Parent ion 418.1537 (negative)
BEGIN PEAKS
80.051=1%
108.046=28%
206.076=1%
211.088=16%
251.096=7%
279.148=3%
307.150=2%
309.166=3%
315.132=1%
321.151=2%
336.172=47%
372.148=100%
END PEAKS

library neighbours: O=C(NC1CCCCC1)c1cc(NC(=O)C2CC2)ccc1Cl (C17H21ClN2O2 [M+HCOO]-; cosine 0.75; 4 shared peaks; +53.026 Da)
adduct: [M+HCOO]-
formula: C20H24ClN3O2
smiles: c1(Cl)cc(NCc2ccn(C)c(=O)c2)ccc1C(=O)N1CCCCC1C
instrument: Bruker timsTOF Pro 2
collision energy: 40 eV
ccs: 208.9
